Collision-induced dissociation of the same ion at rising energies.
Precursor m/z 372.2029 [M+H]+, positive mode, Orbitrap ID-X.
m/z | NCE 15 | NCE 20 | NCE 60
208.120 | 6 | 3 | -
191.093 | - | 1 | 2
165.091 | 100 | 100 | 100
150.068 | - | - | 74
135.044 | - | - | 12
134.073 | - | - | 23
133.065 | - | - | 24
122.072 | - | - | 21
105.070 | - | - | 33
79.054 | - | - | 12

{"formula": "C19H25N5O3", "smiles": "COc1ccc(C(C)NC(=O)N2CCN(c3ncccn3)CC2)cc1OC"}
